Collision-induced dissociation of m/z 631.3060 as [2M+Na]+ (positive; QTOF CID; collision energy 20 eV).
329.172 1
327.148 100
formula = C17H21FN2O2
fragments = 327.148 C17H21FN2NaO2+
rdbe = 8
